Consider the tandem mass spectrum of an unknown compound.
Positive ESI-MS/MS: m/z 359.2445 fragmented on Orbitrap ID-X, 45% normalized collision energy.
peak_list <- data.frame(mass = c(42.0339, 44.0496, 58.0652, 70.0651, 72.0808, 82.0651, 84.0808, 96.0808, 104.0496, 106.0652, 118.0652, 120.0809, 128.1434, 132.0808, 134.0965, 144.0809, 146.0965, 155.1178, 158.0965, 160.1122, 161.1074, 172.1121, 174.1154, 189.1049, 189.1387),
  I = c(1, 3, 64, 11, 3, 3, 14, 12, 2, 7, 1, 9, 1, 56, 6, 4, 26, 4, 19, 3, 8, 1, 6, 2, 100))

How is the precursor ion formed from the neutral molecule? [M+H]+. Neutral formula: C20H30N4O2. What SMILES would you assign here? c1ccc(N2CCCN(CC(=O)N3CCCC(NC(C)=O)C3)CC2)cc1.
